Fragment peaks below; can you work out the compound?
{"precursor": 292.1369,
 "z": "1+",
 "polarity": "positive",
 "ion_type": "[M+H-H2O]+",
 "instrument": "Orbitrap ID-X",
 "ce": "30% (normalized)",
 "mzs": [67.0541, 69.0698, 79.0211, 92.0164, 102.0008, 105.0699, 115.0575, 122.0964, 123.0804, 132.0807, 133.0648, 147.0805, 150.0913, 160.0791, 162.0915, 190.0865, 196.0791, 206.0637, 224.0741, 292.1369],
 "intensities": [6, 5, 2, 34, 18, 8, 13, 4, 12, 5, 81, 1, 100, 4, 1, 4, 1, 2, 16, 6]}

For [M+H-H2O]+ the neutral molecule weighs 292.1369 + 17.0033 = 309.1402.
13 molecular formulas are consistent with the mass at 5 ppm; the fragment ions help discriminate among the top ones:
C16H23NO3S +1.0 ppm, 100%
C11H18F3N5O2 -3.5 ppm, 70%
C10H24N5O2PS +4.4 ppm, 94%
Discriminating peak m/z 190.0865: C16H23NO3S explains as C11H12NO2+; C10H24N5O2PS has no candidate.
With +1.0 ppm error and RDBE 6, C16H23NO3S fits the fragments better than the alternatives.
Main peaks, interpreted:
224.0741 C11H14NO2S+, loss of C5H8
150.0913 C9H12NO+, loss of C7H10OS
133.0648 C9H9O+, loss of C7H13NOS
123.0804 C8H11O+, loss of C8H11NOS
115.0575 C6H11S+, loss of C10H11NO2
105.0699 C8H9+, loss of C8H13NO2S
102.0008 C3H4NOS+, loss of C13H18O
92.0164 C2H6NOS+, loss of C14H16O
67.0541 C5H7+, loss of C11H15NO2S
Q: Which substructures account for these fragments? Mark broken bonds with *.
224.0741 *SCC(=O)NCC1(*)CCCc2occc21
150.0913 *NCC1(*)CCCc2occc21
133.0648 *CC1(*)CCCc2occc21
123.0804 *C1(*)CCCc2occc21
The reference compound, O=C(CSC1CCCC1)NCC1(O)CCCc2occc21, has the formula C16H23NO3S.
